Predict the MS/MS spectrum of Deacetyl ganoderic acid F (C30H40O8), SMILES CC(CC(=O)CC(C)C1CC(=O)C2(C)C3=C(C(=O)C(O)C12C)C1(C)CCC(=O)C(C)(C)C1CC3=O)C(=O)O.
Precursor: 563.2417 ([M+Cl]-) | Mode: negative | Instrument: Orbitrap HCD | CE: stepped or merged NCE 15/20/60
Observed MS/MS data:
189.1275 (190, C13H17O-), 299.1646 (248, C19H23O3-), 301.1437 (449, C18H21O4-), 343.1556 (64, C20H23O5-), 435.2176 (603, C27H31O5-), 465.2647 (139, C29H37O5-), 479.2073 (197, C28H31O7-), 509.2544 (999, C30H37O7-)
